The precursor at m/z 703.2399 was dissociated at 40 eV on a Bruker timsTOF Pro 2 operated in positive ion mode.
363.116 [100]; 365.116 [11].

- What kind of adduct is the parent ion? [2M+Na]+
- Formula: C16H21FN2O3S
- Best-matching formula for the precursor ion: C32H42F2N4NaO6S2+
